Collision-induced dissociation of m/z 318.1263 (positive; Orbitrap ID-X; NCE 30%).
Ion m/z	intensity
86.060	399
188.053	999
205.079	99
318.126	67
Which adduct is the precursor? [M+H]+
Which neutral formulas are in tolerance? C11H19F4N3OS (+1.7 ppm), C16H19N3O2S (-2.4 ppm), C10H18F3N3O5 (-2.6 ppm), C14H13F2N7 (-3.2 ppm), C8H18ClF2N7O2 (+3.7 ppm); 24 CHNOPSFCl formulas within 5 ppm
What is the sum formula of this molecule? C16H19N3O2S
What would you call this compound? (2S,4R)-4-hydroxy-N-(4-(4-methylthiazol-5-yl)benzyl)pyrrolidine-2-carboxamide
Assigned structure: Cc1ncsc1-c1ccc(CNC(=O)C2CC(O)CN2)cc1
